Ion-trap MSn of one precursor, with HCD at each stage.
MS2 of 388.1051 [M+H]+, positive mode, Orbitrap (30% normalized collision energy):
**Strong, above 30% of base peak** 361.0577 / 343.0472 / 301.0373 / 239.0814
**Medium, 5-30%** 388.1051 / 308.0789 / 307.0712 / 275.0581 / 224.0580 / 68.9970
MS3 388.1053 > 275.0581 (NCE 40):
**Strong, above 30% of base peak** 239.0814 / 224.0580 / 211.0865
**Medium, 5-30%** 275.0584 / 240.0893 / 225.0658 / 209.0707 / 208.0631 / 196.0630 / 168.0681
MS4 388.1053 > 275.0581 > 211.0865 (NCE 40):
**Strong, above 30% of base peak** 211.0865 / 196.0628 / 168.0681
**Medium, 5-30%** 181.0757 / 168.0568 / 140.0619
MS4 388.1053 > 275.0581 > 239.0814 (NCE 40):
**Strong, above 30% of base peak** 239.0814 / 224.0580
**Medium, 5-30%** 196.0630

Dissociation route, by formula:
C19H19ClN3O4+ -(C5H7NO2)-> C14H12ClN2O2+ -(ClH)-> C14H11N2O2+
Formula	C19H18ClN3O4
Class	Pyrazoles
Smiles	CCNC(=O)c1[nH]nc(-c2cc(Cl)c(O)cc2O)c1-c1ccc(OC)cc1
